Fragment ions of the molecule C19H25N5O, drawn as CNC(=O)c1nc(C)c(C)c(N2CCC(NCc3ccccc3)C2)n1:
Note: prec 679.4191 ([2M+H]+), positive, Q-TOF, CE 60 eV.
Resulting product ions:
91.0551 / 9,
233.1408 / 25,
248.1512 / 12,
281.1759 / 3,
312.1839 / 5,
340.2137 / 100
Collision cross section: 257.4
